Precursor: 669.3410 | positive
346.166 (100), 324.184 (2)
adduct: [2M+Na]+
neutral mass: 323.1758
formula: C15H22FN5O2
instrument: Bruker timsTOF Pro 2
collision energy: 40 eV
ccs: 228.0
